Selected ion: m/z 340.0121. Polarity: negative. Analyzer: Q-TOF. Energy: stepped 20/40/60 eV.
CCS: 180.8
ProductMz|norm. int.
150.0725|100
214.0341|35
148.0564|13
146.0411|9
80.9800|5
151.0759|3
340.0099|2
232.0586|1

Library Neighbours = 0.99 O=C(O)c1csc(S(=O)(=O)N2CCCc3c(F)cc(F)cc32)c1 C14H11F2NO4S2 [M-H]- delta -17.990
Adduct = [M-H]-
Candidate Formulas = C11H9Cl2N7O2 (-0.3 ppm), C14H12FNO4S2 (+0.6 ppm), C19H10Cl2FN (+5.7 ppm); 101 CHNOPSFCl formulas within 10 ppm
Formula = C14H12FNO4S2
Precursor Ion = C14H11FNO4S2-
Fragments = 214.0341 C9H9FNO2S-, 150.0725 C9H9FN-, 148.0564 C9H7FN-, 80.9800 C4HS-
Smiles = O=C(O)c1csc(S(=O)(=O)N2CCCc3ccc(F)cc32)c1
Name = 5-[(7-fluoro-1,2,3,4-tetrahydroquinolin-1-yl)sulfonyl]thiophene-3-carboxylic acid
